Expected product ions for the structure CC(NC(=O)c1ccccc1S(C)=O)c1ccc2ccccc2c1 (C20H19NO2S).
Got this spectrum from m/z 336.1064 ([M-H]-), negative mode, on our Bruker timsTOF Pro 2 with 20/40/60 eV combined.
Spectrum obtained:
274.124=100 [C19H16NO-] | 336.106=95 [C20H18NO2S-] | 321.083=90 [C19H15NO2S-] | 304.079=57 [C19H14NOS-] | 165.997=23 [C7H4NO2S-] | 258.092=5 [C18H12NO-] | 123.998=5 [C6H4OS-] | 168.081=4 [C12H10N-] | 127.056=4 [C10H7-] | 196.076=3 [C13H10NO-] | 109.012=2 [C6H5S-]
Ion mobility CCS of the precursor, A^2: 195.8
